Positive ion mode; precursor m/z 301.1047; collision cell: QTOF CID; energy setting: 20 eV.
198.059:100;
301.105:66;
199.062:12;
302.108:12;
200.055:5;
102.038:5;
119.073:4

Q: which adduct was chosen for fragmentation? [M+H]+
Molecular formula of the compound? C13H20N2O2S2
State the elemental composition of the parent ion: C13H21N2O2S2+
What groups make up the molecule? tertiary amine; aniline nitrogen; sulfonamide; thioether; benzene ring
Annotated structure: CS(=O)(=O)Nc1cccc(CN2CCSCC2)c1C
